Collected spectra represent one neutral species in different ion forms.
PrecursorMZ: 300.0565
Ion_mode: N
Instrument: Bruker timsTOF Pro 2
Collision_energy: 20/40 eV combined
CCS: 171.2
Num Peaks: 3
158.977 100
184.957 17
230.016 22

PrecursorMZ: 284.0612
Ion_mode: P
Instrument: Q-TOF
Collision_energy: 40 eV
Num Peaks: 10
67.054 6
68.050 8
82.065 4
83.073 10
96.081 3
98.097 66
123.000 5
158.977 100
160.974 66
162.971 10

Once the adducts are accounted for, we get 301.0638 from 300.0565 as [M-H]-; 301.0645 from 284.0612 as [M+H-H2O]+.
{"formula": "C14H17Cl2NO2", "fragments": "from the [M-H]- precursor, 230.016 C10H10Cl2NO-; 184.957 C8H3Cl2O-; 158.977 C7H5Cl2-", "smiles": "CN(CC(O)C1CC1)C(=O)Cc1ccc(Cl)c(Cl)c1"}
